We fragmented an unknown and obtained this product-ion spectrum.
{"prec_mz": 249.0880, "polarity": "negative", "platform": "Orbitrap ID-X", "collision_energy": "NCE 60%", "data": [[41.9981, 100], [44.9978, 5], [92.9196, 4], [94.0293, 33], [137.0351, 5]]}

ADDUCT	[M-H]-
FORMULA	C12H14N2O4
NAME	1-{[(2-oxo-1,2-dihydropyridin-4-yl)formamido]methyl}cyclobutane-1-carboxylic acid
SMILES	O=C(NCC1(C(=O)O)CCC1)c1cc[nH]c(=O)c1
